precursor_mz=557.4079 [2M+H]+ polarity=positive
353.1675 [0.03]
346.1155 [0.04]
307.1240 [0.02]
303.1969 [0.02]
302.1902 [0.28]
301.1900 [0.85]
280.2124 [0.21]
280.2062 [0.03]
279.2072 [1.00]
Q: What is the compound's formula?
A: C16H26N2O2
Q: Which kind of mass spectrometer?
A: Bruker timsTOF Pro 2
Q: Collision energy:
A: 20 eV
Q: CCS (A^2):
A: 248.7
